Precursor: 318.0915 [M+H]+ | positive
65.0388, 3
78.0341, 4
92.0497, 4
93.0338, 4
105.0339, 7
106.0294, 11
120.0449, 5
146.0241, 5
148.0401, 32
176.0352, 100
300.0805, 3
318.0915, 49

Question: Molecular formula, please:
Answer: C15H15N3O3S
Question: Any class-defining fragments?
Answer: 105.0339 = benzoyl
Question: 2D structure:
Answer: CCc1nc(NC(=O)c2cccc3c2OCC(=O)N3)sc1C
Question: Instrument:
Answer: Bruker timsTOF Pro 2
Question: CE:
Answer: stepped 20/40/60 eV
Question: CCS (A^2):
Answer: 173.2
